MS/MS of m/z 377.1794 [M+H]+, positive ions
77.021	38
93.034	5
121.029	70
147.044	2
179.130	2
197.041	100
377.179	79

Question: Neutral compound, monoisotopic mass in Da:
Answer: 376.1711
Question: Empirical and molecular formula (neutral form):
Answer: C19H22F2N4O2
Question: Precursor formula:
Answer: C19H23F2N4O2+
Question: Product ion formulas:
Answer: 197.041 C10H7F2O2+, 121.029 C7H5O2+, 77.021 C3H3F2+
Question: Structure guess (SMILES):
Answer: CCc1nc(C2CCN(C(=O)c3ccc(OC4CC4(F)F)cc3)CC2)n[nH]1
Question: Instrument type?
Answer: Bruker timsTOF Pro 2
Question: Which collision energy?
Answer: stepped 20/40/60 eV
Question: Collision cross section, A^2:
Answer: 193.5
